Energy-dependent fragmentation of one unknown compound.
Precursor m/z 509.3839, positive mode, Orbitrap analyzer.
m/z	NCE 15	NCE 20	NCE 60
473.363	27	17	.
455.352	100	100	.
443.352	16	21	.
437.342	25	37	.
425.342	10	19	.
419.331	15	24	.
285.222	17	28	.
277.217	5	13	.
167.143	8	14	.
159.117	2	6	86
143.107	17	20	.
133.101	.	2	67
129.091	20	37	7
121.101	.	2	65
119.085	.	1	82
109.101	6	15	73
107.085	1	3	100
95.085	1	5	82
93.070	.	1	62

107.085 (C8H11+) becomes the base peak at high energy, while 455.352 (C30H47O3+) holds that role at low energy.
ADDUCT	[M+H]+
FRAGMENTS	473.363 C30H49O4+; 455.352 C30H47O3+; 443.352 C29H47O3+; 437.342 C30H45O2+; 425.342 C29H45O2+; 285.222 C20H29O+; 277.217 C18H29O2+; 167.143 C11H19O+
FORMULA	C30H52O6
CLASS	Lipids and lipid-like molecules > Prenol lipids > Triterpenoids
SMILES	CC(C)(O)C(O)CCC(CO)C1CCC2(C)C3=C(CC(O)C12C)C1(C)CC(O)C(O)C(C)(C)C1CC3
NAME	Fasciculol C
